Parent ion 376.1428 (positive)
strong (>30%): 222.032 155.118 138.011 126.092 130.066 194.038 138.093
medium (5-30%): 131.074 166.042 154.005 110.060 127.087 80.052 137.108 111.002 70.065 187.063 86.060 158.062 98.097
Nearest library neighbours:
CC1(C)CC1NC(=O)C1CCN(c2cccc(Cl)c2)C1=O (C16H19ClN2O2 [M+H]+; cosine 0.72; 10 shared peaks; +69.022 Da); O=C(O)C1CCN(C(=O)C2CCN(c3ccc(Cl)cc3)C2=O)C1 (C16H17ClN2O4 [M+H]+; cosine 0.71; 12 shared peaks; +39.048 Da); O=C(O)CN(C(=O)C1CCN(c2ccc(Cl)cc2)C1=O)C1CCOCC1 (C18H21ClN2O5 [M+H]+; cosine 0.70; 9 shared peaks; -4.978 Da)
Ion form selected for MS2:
[M+H]+
Proposed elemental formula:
C19H22ClN3O3
Formula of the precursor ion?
C19H23ClN3O3+
Fragment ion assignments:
222.032 C11H9ClNO2+; 194.038 C10H9ClNO+; 155.118 C8H15N2O+; 138.093 C8H12NO+; 138.011 C7H5ClN+; 131.074 C9H9N+; 130.066 C9H8N+; 126.092 C7H12NO+
SMILES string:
O=C1CCCN1C1CCN(C(=O)C2CCN(c3cccc(Cl)c3)C2=O)C1
Instrument:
Bruker timsTOF Pro 2
Which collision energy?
60 eV
Collision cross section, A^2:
251.7
